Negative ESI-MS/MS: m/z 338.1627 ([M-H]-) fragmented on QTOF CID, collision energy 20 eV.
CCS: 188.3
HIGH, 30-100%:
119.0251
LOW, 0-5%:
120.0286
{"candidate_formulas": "C10H23ClFN9O (+0.5 ppm), C18H21N5O2 (+1.3 ppm), C15H27F2NO3S (+5.9 ppm); 33 CHNOPSFCl formulas within 10 ppm", "formula": "C18H21N5O2", "fragments": "119.0251 C6H3N2O-", "smiles": "CC(C)(C)c1cc(C(=O)N2CCC(Oc3ccc(C#N)cn3)C2)[nH]n1"}
